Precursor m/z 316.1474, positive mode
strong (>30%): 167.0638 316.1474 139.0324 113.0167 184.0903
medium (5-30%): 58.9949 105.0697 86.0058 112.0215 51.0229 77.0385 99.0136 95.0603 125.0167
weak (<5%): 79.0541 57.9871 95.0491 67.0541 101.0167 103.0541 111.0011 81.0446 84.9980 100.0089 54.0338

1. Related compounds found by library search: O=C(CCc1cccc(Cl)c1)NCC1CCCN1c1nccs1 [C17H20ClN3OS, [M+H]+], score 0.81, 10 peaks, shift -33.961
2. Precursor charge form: [M+H]+
3. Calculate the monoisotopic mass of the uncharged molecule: 315.1405
4. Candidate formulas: C17H21N3OS (-1.3 ppm), C11H20F3N3O4 (-1.5 ppm), C14H19F2N3O3 (+2.1 ppm); 16 CHNOPSFCl formulas within 5 ppm
5. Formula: C17H21N3OS
6. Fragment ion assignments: 184.0903 C8H14N3S+, 167.0638 C8H11N2S+, 139.0324 C6H7N2S+, 113.0167 C4H5N2S+, 112.0215 C5H6NS+, 105.0697 C8H9+, 86.0058 C3H4NS+, 51.0229 C4H3+
7. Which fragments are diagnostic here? 77.0385 = phenyl
8. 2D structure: Cc1cccc(CC(=O)NCC2CCCN2c2nccs2)c1
9. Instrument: Orbitrap ID-X, MSn scans merged into one pseudo-MS2
10. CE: merged NCE 20/40/45/60
